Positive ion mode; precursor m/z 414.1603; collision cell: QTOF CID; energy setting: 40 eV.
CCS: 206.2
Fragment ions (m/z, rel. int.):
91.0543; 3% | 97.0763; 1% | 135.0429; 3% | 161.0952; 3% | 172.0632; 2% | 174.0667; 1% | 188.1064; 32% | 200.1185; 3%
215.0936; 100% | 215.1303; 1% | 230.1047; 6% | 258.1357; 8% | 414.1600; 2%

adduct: [M+H]+
precursor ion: C20H24N5O3S+
formula: C20H23N5O3S
groups: urea, benzene ring, pyridine, pyrazole
smiles: Cc1cc(C)n(-c2ccc(NC(=O)NCCS(=O)(=O)Cc3ccccc3)cn2)n1
